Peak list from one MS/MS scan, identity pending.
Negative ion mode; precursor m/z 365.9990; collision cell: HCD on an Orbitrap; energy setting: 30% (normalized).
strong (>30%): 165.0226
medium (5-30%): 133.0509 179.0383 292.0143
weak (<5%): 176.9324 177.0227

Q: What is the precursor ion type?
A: [M-H]-
Q: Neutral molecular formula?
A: C14H11Cl2N5OS
Q: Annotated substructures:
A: amide; thioether; benzene ring; pyrimidine; aryl chloride
Q: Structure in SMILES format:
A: Cc1cc(SCC(=O)Nc2c(Cl)cccc2Cl)n2cnnc2n1
Q: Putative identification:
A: N-(2,6-dichlorophenyl)-2-[(7-methyl[1,2,4]triazolo[4,3-a]pyrimidin-5-yl)sulfanyl]acetamide
